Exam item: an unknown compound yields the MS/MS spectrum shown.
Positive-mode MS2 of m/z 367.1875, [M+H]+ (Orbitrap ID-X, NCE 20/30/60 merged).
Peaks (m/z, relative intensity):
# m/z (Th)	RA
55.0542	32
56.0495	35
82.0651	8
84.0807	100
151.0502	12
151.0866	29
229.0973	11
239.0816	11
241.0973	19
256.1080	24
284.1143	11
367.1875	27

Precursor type [M+H]+; M(neutral) = 367.1875 - 1.0073 = 366.1802 Da.
Taking C19H22N6O2 from the 31 candidates at 5 ppm (-0.5 ppm error, RDBE 12).
Identify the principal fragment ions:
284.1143 C14H14N5O2+, loss of C5H9N
84.0807 C5H10N+, loss of C14H13N5O2; tetrahydropyridinium (piperidine type)
82.0651 C5H8N+, loss of C14H15N5O2
56.0495 C3H6N+, loss of C16H17N5O2
55.0542 C4H7+, loss of C15H16N6O2
Compound: Cc1nc(-c2cccc(NC(=O)c3cn(C4CCNCC4)nn3)c2)oc1C; Formula: C19H22N6O2
